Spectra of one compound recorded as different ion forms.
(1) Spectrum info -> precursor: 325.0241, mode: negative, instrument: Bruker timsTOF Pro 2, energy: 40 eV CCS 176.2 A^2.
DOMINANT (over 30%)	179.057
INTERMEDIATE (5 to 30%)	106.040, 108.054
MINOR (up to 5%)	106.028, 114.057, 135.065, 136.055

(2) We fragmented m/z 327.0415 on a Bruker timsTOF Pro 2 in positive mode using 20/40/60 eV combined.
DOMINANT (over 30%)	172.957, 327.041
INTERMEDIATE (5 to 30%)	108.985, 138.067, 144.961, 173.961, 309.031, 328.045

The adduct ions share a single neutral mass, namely 326.0314 from 325.0241 as [M-H]-, 326.0342 from 327.0415 as [M+H]+.
Based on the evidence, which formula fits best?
C13H12Cl2N4O2
Fragment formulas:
from the [M-H]- precursor, 108.054 C5H6N3-; 106.040 C5H4N3-
Predicted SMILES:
O=C(NC1CCOC1c1ncn[nH]1)c1ccc(Cl)cc1Cl
